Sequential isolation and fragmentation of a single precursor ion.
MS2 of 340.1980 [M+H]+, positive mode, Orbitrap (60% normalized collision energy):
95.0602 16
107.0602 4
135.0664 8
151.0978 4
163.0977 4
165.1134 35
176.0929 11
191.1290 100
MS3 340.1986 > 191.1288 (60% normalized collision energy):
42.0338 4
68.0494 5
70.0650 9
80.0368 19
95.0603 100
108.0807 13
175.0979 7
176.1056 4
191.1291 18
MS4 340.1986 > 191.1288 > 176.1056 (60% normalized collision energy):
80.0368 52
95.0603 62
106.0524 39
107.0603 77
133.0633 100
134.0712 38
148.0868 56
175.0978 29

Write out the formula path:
C16H22N9+ -(C6H7N5)-> C10H15N4+ -(CH3)-> C9H12N4+
1. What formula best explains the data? C16H21N9
2. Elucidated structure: c1cc2nnc(C)n2nc1N1CCN(c2cc(N(C)C)ncn2)CC1
